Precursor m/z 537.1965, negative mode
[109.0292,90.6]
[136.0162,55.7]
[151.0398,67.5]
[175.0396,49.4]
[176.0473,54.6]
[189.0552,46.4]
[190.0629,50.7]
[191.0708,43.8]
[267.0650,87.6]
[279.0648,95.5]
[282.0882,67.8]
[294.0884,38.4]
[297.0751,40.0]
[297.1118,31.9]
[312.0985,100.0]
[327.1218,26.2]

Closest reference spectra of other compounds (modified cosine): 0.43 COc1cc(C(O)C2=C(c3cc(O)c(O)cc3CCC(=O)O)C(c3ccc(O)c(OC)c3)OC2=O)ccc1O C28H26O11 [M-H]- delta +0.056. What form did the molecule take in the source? [M-H]-. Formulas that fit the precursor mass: C34H26F4N2 (+1.0 ppm), C20H27FN10O7 (-1.9 ppm), C21H39N4O6PS2 (-2.0 ppm), C26H34O12 (-2.3 ppm), C19H40ClFN4O6S2 (-4.5 ppm); 235 CHNOPSFCl formulas within 5 ppm. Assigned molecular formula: C26H34O12. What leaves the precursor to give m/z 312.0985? C8H17O7. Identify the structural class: Lignan glycosides. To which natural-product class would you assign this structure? Shikimates and Phenylpropanoids > Lignans. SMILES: COc1cc(C(O)C2COC(c3ccc(OC4OC(CO)C(O)C(O)C4O)c(OC)c3)C2CO)ccc1O. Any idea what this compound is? challenge-125. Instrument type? Orbitrap ID-X. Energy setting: NCE 60%.
